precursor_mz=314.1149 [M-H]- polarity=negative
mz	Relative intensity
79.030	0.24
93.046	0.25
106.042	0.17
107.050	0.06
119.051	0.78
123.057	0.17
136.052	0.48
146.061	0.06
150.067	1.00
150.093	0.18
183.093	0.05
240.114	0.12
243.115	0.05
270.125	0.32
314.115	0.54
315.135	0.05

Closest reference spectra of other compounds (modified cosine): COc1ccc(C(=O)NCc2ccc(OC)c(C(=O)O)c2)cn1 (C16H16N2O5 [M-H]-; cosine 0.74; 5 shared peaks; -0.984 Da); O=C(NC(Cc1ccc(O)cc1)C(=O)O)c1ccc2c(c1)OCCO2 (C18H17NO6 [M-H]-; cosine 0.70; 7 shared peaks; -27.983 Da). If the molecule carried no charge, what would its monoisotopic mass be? 315.1219. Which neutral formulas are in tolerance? C16H17N3O4 (+0.9 ppm), C10H23Cl2N5O2 (-2.2 ppm), C15H22ClNO4 (-4.9 ppm), C14H22FN3S2 (-5.5 ppm), C10H19F2N3O6 (-6.4 ppm); 44 CHNOPSFCl formulas within 10 ppm. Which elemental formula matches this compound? C16H17N3O4. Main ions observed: 150.067 C7H8N3O-; 136.052 C6H6N3O-; 119.051 C8H7O-. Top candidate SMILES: COc1ccccc1CCN(C)C(=O)c1cnc(C(=O)O)cn1. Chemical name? 5-{[2-(2-methoxyphenyl)ethyl](methyl)carbamoyl}pyrazine-2-carboxylic acid. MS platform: Bruker timsTOF Pro 2. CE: stepped 20/40/60 eV. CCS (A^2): 171.9.
